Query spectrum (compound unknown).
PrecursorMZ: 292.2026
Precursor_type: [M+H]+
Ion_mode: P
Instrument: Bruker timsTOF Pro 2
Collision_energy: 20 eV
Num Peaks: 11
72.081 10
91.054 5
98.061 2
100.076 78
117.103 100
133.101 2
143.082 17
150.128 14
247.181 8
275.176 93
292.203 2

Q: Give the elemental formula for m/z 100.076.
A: C5H10NO+
Q: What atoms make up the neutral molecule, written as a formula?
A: C16H25N3O2
Q: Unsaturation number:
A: 6
Q: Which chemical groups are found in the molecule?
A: amide, urea, benzene ring
Q: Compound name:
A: 2,2-dimethyl-3-{[(4-phenylbutan-2-yl)carbamoyl]amino}propanamide
Q: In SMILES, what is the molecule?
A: NC(=O)C(C)(C)CNC(=O)NC(C)CCc1ccccc1
